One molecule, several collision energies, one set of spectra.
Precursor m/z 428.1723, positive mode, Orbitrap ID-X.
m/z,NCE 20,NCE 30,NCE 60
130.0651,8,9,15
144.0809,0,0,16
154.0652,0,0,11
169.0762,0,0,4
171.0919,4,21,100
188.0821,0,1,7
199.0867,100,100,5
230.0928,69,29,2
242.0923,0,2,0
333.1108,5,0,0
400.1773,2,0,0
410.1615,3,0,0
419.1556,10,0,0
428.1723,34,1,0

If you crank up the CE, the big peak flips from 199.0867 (C12H11N2O+) to 171.0919 (C11H11N2+).
adduct: [M+H-H2O]+
formula: C24H23N5O4
class: Organoheterocyclic compounds > Diazanaphthalenes > Benzodiazines
np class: Alkaloids; Anthranilic acid alkaloids
name: Fumiquinazoline a
smiles: CC1NC2N(C1=O)c1ccccc1C2(O)CC1C(=O)NC(C)c2nc3ccccc3c(=O)n21
reported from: Aspergillus fumigatus
